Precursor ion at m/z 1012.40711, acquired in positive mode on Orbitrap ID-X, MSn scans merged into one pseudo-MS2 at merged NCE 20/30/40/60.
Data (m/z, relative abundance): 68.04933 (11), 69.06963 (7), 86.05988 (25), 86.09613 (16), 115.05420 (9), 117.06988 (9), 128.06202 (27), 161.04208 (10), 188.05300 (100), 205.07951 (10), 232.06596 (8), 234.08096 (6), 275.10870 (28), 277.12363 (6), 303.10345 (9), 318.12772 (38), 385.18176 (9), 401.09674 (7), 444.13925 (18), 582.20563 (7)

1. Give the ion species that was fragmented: [M+H]+
2. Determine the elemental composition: C50H62ClN11O6S2
3. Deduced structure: Cc1nc(Nc2ncc(C(=O)Nc3c(C)cccc3Cl)s2)cc(N2CCN(C(=O)CCCCCCC(=O)NC(C(=O)N3CC(O)CC3C(=O)NCc3ccc(-c4scnc4C)cc3)C(C)(C)C)CC2)n1
